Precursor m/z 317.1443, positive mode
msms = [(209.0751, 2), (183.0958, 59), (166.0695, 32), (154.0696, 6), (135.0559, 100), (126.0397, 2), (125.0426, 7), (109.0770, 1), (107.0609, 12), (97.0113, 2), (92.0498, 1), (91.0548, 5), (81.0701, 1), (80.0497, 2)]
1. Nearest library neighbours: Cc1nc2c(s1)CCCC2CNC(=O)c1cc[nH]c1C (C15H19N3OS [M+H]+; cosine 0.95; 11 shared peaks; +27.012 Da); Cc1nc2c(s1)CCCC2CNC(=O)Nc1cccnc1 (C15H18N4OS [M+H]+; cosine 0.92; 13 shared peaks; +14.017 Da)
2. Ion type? [M+H]+
3. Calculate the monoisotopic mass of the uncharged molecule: 316.1358
4. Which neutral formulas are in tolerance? C13H21FN4O2S (+0.3 ppm), C13H18F6N2 (-1.2 ppm), C16H20N4OS (+3.9 ppm), C20H22ClF (-7.5 ppm), C15H19F3N2O2 (-9.0 ppm); 42 CHNOPSFCl formulas within 10 ppm
5. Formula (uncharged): C16H20N4OS
6. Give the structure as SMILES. Cc1nc2c(s1)CCCC2CNC(=O)Nc1cnccc1C
7. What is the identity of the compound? 3-[(2-methyl-4,5,6,7-tetrahydro-1,3-benzothiazol-4-yl)methyl]-1-(4-methylpyridin-3-yl)urea
8. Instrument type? Bruker timsTOF Pro 2
9. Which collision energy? 20/40/60 eV combined
10. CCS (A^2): 246.2
